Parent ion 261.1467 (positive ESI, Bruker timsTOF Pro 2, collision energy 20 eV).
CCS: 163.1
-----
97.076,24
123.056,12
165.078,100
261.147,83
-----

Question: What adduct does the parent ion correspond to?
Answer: [M+H]+
Question: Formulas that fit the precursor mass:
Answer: C12H16N6O (+3.3 ppm), C16H20O3 (-7.0 ppm), C11H20N2O5 (+8.5 ppm); 14 CHNOPSFCl formulas within 10 ppm
Question: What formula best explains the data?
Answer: C12H16N6O
Question: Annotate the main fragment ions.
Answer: 165.078 C7H9N4O+, 123.056 C6H7N2O+, 97.076 C5H9N2+
Question: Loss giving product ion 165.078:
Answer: C5H8N2
Question: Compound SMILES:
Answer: Cc1cc(C(=O)Nc2nnc(C3CC3)n2C)n(C)n1
